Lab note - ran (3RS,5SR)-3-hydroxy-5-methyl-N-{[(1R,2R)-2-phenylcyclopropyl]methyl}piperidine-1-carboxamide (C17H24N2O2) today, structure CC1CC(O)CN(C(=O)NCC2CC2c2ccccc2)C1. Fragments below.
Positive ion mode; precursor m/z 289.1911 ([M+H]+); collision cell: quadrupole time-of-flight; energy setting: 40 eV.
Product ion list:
[
142.087 / 28%
131.086 / 32%
129.070 / 6%
124.077 / 5%
116.108 / 5%
116.062 / 6%
98.097 / 100%
96.081 / 5%
96.045 / 4%
91.055 / 23%
86.024 / 3%
82.029 / 7%
81.070 / 29%
79.055 / 9%
]
